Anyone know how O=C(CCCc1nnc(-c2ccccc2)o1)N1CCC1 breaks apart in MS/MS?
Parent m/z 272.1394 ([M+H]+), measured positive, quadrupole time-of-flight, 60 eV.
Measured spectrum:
up to 5%	84.0448	93.0585	103.0426	118.0663	131.0624	145.0417	145.0760
5 to 30%	92.0503	98.0601	115.0552	119.0615	126.0926	130.0669	187.0883
over 30%	77.0390	104.0505	105.0343
Collision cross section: 165.1
